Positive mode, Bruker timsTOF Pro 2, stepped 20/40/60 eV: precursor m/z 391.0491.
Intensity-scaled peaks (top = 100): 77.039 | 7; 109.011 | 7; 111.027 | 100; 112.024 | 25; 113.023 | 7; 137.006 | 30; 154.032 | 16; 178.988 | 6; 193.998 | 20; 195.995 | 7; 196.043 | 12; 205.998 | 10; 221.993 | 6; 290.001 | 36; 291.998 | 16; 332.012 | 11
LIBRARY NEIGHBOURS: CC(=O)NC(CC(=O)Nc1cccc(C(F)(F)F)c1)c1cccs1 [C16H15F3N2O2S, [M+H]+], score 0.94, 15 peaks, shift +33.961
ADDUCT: [M+H]+
FORMULA: C16H14ClF3N2O2S
SMILES: CC(=O)NC(CC(=O)Nc1ccc(Cl)c(C(F)(F)F)c1)c1cccs1
